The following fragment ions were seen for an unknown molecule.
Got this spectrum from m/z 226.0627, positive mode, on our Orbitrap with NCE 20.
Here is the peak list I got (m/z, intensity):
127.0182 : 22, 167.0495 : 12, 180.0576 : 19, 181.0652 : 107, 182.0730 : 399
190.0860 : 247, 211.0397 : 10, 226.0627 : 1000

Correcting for [M+H]+, the parent compound comes out at 226.0627 - 1.0073 = 225.0554 Da.
6 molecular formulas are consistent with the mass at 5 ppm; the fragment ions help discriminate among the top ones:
C10H12NO3P -0.3 ppm, 66%
C11H12ClNO2 -1.0 ppm, 100%
C6H9F2N3O4 -3.1 ppm, 17%
m/z 190.0860 fits C11H12ClNO2 (as C11H12NO2+) and rules out C10H12NO3P.
The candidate C11H12ClNO2 wins on explained fragment intensity; error -1.0 ppm, RDBE 6.
Main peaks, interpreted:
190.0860 C11H12NO2+, loss of hydrogen chloride (ClH)
182.0730 C10H13ClN+, loss of carbon dioxide (CO2)
181.0652 C10H12ClN+, loss of CHO2
Which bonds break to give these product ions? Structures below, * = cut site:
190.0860 *c1cnccc1C1C(C(=O)O)C1(C)C
182.0730 *C1C(c2ccncc2Cl)C1(C)C
181.0652 *C1C(c2ccncc2Cl)C1(C)C
The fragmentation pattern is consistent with CC1(C)C(C(=O)O)C1c1ccncc1Cl, formula C11H12ClNO2.
